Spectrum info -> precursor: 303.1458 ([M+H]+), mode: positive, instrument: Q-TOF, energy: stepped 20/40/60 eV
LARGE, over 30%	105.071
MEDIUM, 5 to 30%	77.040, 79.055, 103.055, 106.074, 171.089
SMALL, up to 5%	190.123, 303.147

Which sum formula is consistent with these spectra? C15H18N4O3
Which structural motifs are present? amide; benzene ring
Annotation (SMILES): CC(C(=O)NC(C)(C)c1noc(C(N)=O)n1)c1ccccc1
Any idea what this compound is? 3-[2-(2-phenylpropanamido)propan-2-yl]-1,2,4-oxadiazole-5-carboxamide
